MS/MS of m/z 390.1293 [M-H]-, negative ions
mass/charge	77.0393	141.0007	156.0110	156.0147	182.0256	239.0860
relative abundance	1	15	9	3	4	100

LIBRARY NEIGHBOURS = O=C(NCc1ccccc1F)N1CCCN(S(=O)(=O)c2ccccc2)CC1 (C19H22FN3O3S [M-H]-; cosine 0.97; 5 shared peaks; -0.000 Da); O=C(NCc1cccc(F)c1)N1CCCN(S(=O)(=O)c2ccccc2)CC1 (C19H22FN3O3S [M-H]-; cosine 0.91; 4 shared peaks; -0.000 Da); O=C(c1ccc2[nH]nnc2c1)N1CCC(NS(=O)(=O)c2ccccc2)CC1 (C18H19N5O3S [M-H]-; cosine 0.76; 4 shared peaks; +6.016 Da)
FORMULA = C19H22FN3O3S
FRAGMENTS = 239.0860 C11H15N2O2S-; 141.0007 C6H5O2S-
GROUPS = sulfonamide, urea, benzene ring, aryl fluoride
SMILES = O=C(NCc1ccc(F)cc1)N1CCCN(S(=O)(=O)c2ccccc2)CC1
INSTRUMENT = Bruker timsTOF Pro 2
COLLISION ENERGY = stepped 20/40/60 eV
CCS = 187.6
